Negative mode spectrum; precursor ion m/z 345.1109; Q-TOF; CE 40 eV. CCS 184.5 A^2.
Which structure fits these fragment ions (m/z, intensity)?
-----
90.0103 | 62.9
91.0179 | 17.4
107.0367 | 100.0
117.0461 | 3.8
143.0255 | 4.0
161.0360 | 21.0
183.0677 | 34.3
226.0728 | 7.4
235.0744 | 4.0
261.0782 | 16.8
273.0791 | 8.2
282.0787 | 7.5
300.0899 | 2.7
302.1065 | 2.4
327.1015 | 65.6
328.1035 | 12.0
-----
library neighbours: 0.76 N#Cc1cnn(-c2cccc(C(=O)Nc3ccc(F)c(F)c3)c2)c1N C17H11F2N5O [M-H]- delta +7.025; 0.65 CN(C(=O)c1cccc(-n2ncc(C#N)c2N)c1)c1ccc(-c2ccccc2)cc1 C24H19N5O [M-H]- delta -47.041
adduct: [M-H]-
formula: C18H14N6O2
smiles: N#Cc1cnn(-c2cccc(C(=O)Nc3ccccc3C(N)=O)c2)c1N
